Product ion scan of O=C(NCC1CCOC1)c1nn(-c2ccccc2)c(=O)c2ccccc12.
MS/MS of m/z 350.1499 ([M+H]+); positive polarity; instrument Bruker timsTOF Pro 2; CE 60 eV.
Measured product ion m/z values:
65.039:18[C5H5+] 77.039:21[C6H5+] 83.050:6[C5H7O+] 93.034:16[C6H5O+] 102.035:62 129.046:16[C8H5N2+] 130.030:100[C8H4NO+] 166.066:6 192.069:11[C13H8N2+] 193.076:7[C13H9N2+] 205.076:9[C14H9N2+] 221.071:17[C14H9N2O+]
